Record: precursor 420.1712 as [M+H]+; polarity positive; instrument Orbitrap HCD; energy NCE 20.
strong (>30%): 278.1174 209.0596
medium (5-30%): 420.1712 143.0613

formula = C24H22FN3O3
groups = amide; ketone; benzene ring; pyrrolidine; pyrimidine; aryl fluoride
smiles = CCc1ncnc(OC2CCN(C(=O)c3ccccc3C(=O)c3ccccc3)C2)c1F
